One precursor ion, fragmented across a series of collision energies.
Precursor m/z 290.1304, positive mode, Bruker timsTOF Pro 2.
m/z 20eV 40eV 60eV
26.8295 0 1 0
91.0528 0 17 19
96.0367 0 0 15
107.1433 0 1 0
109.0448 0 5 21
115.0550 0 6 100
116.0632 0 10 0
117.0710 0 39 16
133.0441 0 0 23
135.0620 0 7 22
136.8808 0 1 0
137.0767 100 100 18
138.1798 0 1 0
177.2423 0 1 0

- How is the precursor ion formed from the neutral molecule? [M+H]+
- Formula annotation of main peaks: 137.0767 C9H10F+, 135.0620 C9H8F+, 133.0441 C9H6F+, 109.0448 C7H6F+, 96.0367 C6H5F+, 91.0528 C7H7+
- Deduce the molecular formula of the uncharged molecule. C15H16FN3O2
- Structure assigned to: 3-cyclopropyl-N-[(1S)-1-(4-fluoro-2-methylphenyl)ethyl]-1,2,4-oxadiazole-5-carboxamide
- Connectivity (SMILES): Cc1cc(F)ccc1C(C)NC(=O)c1nc(C2CC2)no1
